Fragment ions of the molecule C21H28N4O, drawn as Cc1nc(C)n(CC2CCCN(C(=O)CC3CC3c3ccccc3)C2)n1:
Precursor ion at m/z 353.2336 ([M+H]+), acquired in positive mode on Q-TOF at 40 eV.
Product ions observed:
mz[79.0547]=2 [C6H7+]
mz[81.0705]=5 [C6H9+]
mz[91.0548]=28 [C7H7+]
mz[96.0814]=4 [C6H10N+]
mz[98.0719]=20 [C4H8N3+]
mz[98.0970]=100 [C6H12N+]
mz[115.0545]=5 [C9H7+]
mz[116.0623]=3 [C9H8+]
mz[117.0704]=34 [C9H9+]
mz[129.0702]=6 [C10H9+]
mz[131.0860]=69 [C10H11+]
mz[141.0704]=4 [C11H9+]
mz[144.0575]=3
mz[159.0807]=10 [C11H11O+]
mz[188.1442]=2 [C13H18N+]
mz[195.1609]=67 [C10H19N4+]
mz[200.1067]=2 [C13H14NO+]
mz[221.1402]=69 [C11H17N4O+]
mz[256.1705]=5 [C17H22NO+]
mz[353.2345]=6 [C21H29N4O+]
